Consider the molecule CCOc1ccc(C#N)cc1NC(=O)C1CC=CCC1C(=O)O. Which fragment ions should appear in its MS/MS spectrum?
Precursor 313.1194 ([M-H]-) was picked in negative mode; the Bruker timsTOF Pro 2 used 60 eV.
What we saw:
strong (>30%): 132.033 [C7H4N2O-] 133.041 [C7H5N2O-]
medium (5-30%): 105.022 [C6H3NO-] 159.020 [C8H3N2O2-]
weak (<5%): 116.014 [C7H2NO-]
